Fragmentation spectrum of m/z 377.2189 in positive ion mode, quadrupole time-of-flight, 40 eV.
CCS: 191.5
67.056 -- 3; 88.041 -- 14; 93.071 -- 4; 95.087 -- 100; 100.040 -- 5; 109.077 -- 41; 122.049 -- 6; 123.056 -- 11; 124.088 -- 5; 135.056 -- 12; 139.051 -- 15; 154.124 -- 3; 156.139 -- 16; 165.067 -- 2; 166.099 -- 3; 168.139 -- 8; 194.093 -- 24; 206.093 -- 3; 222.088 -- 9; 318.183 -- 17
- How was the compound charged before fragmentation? [M+H]+
- Write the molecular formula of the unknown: C19H28N4O4
- Exercise: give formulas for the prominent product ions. 318.183 C17H24N3O3+; 194.093 C9H12N3O2+; 156.139 C9H18NO+; 139.051 C6H7N2O2+; 135.056 C7H7N2O+; 109.077 C6H9N2+; 95.087 C7H11+; 88.041 C3H6NO2+
- Neutral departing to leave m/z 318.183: C2H5NO
- Can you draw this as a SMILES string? CN1C(=O)COC(C(=O)N2CCOCC3(CCCC3)C2)C1c1cnn(C)c1
- What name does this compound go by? (5S,6R)-4-methyl-5-(1-methyl-1H-pyrazol-4-yl)-6-{7-oxa-10-azaspiro[4.6]undecane-10-carbonyl}morpholin-3-one
